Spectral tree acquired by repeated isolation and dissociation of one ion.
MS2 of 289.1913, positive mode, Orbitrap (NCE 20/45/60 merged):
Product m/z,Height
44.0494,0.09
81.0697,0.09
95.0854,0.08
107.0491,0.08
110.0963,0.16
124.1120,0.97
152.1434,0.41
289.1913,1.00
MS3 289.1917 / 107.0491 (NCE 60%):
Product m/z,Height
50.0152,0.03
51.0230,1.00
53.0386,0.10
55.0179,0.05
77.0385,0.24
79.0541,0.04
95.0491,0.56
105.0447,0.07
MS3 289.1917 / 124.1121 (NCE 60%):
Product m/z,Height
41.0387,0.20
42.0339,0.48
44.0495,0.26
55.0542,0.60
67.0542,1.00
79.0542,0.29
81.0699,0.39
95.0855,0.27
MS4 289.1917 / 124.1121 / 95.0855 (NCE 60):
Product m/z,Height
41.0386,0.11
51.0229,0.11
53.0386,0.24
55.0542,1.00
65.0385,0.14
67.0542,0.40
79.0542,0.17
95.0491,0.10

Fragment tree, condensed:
C17H25N2O2+, minus C10H18N2O gives C7H7O+
C17H25N2O2+, minus C9H11NO2 gives C8H14N+, minus CH3N gives C7H11+
By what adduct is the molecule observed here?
[M+H]+
Chemical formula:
C17H24N2O2
Deduced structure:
C12CCCC1CN(CCCOc1ccc(C(N)=O)cc1)C2
